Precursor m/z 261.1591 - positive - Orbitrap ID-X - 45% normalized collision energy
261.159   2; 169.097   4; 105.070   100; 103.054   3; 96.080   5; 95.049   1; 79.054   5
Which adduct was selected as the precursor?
[M+H]+
Molecule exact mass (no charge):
260.1525
Which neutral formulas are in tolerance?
C10H21ClN6 (+0.8 ppm), C10H20F4N2O (+2.5 ppm), C15H20N2O2 (-2.5 ppm), C8H17FN8O (+3.4 ppm)
Give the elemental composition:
C15H20N2O2
Q: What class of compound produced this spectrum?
Azaspirodecane derivatives
Compound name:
fenspiride
Putative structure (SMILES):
O=C1NCC2(CCN(CCc3ccccc3)CC2)O1
